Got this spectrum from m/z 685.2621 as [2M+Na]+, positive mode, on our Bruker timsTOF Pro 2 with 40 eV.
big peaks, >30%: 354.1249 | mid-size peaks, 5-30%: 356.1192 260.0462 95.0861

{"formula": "C17H21N3O2S", "fragments": "354.1249 C17H21N3NaO2S+; 260.0462 C10H11N3NaO2S+; 95.0861 C7H11+", "smiles": "CN(C(C1CC1)C1CC1)S(=O)(=O)c1cnn(-c2ccccc2)c1"}
